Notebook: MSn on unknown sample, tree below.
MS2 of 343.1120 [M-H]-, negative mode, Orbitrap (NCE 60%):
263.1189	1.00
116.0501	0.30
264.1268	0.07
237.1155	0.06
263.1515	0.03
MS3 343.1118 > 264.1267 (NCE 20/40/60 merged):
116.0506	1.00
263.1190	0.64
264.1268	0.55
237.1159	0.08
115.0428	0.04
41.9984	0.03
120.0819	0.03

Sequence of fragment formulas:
C18H19N2O3S- -(CH3O2S)-> C17H16N2O-
Based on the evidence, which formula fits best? C18H20N2O3S
Predicted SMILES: CCc1ccc(NC(=O)c2ccc3c(c2)CCN3S(C)(=O)=O)cc1
